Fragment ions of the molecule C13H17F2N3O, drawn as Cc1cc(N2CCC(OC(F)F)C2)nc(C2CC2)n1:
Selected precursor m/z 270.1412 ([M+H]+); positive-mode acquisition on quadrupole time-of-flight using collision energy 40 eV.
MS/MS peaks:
(94.066 : 4.4);(133.077 : 6.7);(135.092 : 2.8);(160.088 : 2.7);(162.103 : 71.9);(175.119 : 4.7);(202.134 : 100.0);(270.142 : 23.5)
Collision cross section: 161.0
